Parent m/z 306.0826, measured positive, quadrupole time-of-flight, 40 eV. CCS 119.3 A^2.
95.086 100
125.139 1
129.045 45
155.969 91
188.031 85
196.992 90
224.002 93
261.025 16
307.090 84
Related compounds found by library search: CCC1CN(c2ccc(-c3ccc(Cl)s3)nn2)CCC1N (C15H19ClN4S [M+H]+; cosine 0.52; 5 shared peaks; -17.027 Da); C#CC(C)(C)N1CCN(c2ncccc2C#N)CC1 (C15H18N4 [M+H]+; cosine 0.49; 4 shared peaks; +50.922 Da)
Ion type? [M+H-NH3]+
Molecule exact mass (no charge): 322.1019
From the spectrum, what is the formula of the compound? C15H19ClN4S
Write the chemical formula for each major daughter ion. 261.025 C13H10ClN2S+, 196.992 C8H6ClN2S+, 129.045 C8H5N2+, 95.086 C7H11+
SMILES: CC(N)C1CCCN(c2ccc(-c3ccc(Cl)s3)nn2)C1
